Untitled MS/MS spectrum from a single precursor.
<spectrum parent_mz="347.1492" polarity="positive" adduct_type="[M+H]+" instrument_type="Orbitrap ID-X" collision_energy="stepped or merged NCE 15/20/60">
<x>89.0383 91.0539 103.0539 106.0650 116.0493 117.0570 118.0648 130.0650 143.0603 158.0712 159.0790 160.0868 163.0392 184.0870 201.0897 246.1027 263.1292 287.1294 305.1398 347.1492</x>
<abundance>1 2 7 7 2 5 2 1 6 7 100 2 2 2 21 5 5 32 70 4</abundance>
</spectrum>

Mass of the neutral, [M+H]+ basis: 347.1492 - 1.0073 = 346.1419 Da
For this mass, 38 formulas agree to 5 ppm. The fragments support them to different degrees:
C12H22N6O4S -1.2 ppm, 95%
C10H16F2N10O2 -1.9 ppm, 99%
C20H18N4O2 -3.0 ppm, 99%
C11H20FN8O2P -3.4 ppm, 99%
C12H20ClFN8O -3.9 ppm, 90%
Tie-break: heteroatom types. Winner C20H18N4O2 (-3.0 ppm, RDBE 14); runner-up C10H16F2N10O2 needs more element kinds.
Main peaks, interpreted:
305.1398 C18H17N4O+, loss of ketene (C2H2O)
287.1294 C18H15N4+, loss of C2H4O2
201.0897 C11H11N3O+, loss of C9H8NO
159.0790 C9H9N3+, loss of C11H10NO2
158.0712 C9H8N3+, loss of C11H11NO2
The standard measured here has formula C20H18N4O2 and structure CC(=O)N1c2nc(-c3ccccc3)cn2N(C(C)=O)C1c1ccccc1.
Stereo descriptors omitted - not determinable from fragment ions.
